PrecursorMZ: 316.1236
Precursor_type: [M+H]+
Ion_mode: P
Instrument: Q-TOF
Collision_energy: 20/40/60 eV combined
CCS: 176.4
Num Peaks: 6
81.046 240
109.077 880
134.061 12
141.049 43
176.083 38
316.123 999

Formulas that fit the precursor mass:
C15H17N5OS (+3.0 ppm), C10H23FN3O3PS (-5.9 ppm), C9H20Cl2FN7 (+7.0 ppm), C12H27ClNO2PS (-8.1 ppm), C16H18N3O2P (+8.4 ppm); 42 CHNOPSFCl formulas within 10 ppm
Assigned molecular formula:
C15H17N5OS
How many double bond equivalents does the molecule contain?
10
Top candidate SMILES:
CCn1ccnc1CSc1nnc(-c2ccc(OC)cc2)[nH]1
